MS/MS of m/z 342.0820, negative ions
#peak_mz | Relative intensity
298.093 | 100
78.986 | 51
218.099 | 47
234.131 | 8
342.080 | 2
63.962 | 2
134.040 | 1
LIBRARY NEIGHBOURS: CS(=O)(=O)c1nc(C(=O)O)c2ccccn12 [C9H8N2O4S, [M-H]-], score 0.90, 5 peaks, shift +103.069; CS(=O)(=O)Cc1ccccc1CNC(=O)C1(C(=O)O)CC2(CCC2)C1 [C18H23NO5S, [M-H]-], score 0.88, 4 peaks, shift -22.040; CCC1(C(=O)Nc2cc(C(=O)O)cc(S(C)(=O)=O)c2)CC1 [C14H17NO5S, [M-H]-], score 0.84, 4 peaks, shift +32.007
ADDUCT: [M-H]-
NEUTRAL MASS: 343.0890
CANDIDATE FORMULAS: C15H18FNO5S (+0.9 ppm), C10H19ClFN5O3S (+3.4 ppm), C10H13N7O7 (+4.8 ppm), C11H12ClF2N9 (+6.0 ppm), C15H13N5O5 (-7.0 ppm); 81 CHNOPSFCl formulas within 10 ppm
FORMULA: C15H18FNO5S
PRECURSOR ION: C15H17FNO5S-
SMILES: CS(=O)(=O)Cc1ccc(F)cc1CNC(=O)C1(C(=O)O)CCC1
INSTRUMENT: Bruker timsTOF Pro 2
COLLISION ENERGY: 20 eV
CCS: 175.4
